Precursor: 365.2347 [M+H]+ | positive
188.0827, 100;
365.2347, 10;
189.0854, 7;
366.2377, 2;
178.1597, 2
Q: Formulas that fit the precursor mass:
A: C20H33N2O2P (-1.5 ppm), C22H28N4O (+3.1 ppm), C16H30F2N4O3 (-3.2 ppm); 28 CHNOPSFCl formulas within 10 ppm
Q: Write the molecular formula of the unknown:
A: C22H28N4O
Q: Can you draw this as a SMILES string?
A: CN(Cc1ccc(C(C)(C)C)cc1)C(=O)NCCc1cn2ccccc2n1
Q: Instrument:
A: Bruker timsTOF Pro 2
Q: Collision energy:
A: 20 eV
Q: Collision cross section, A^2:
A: 195.2
